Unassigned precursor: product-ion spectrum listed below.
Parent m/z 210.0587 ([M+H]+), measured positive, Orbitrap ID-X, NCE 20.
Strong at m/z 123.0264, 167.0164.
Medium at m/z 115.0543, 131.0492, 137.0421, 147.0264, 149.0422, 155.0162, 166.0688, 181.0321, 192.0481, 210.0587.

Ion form [M+H]+; neutral M computed as 210.0587 - 1.0073 = 209.0514.
Filtering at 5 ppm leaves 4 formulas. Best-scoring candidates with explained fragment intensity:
C8H5F2N5 +0.6 ppm, 63%
C10H11NO2S +1.8 ppm, 100%
C7H12FNO3S -3.7 ppm, 0%
C5H6F3N5O -4.9 ppm, 5%
Evidence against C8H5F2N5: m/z 149.0422 is matched only by C9H9S+ from C10H11NO2S.
best_formula=C10H11NO2S ppm_error=+1.8 rdbe=6
Consistent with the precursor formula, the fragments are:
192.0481 C10H10NOS+, loss of water (H2O)
181.0321 C9H9O2S+, loss of CH3N
167.0164 C8H7O2S+, loss of C2H5N
166.0688 C9H12NS+, loss of carbon dioxide (CO2)
155.0162 C7H7O2S+, loss of C3H5N
149.0422 C9H9S+, loss of CH3NO2
147.0264 C9H7S+, loss of CH5NO2
Substructure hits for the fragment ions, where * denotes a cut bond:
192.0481 *C(=O)c1cc2c(s1)CN(C1CC1)C2
166.0688 *c1cc2c(s1)CN(C1CC1)C2
155.0162 *Cc1cc(C(=O)O)sc1C*
With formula C10H11NO2S, the structure that explains the spectrum is O=C(O)c1cc2c(s1)CN(C1CC1)C2.
